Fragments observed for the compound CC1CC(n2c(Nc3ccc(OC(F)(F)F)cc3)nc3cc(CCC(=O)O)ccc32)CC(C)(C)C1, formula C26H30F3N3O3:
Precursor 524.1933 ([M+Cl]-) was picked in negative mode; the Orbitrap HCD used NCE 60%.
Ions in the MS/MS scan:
**Large, > 30 %** 364.089
**Medium, 5–30 %** 61.988, 84.990, 292.069, 318.084, 320.100, 362.074, 488.216
